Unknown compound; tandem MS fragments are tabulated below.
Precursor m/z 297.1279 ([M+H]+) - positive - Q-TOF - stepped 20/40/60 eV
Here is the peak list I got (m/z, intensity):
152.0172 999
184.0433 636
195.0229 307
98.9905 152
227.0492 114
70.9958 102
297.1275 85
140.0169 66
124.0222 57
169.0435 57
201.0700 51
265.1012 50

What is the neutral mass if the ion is [M+H]+? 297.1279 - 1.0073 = 296.1206 Da.
10 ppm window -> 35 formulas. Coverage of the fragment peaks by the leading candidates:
C12H14F2N6O +3.1 ppm, 45%
C14H20N2O3S +3.9 ppm, 96%
C9H21ClN6OS +6.8 ppm, 51%
Of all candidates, C14H20N2O3S explains the product ions best (+3.9 ppm, RDBE 6).
Subformula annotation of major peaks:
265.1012 C13H17N2O2S+, loss of methanol (CH4O)
227.0492 C9H11N2O3S+, loss of C5H10
201.0700 C8H13N2O2S+, loss of C6H8O
195.0229 C8H7N2O2S+, loss of C6H14O
184.0433 C8H10NO2S+, loss of C6H11NO
169.0435 C7H9N2OS+, loss of C7H12O2
152.0172 C7H6NOS+, loss of C7H15NO2
140.0169 C6H6NOS+, loss of C8H15NO2
124.0222 C6H6NS+, loss of C8H15NO3
Final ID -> COC(=O)c1nc(CCNC(=O)C(C)C2CC2)sc1C | C14H20N2O3S
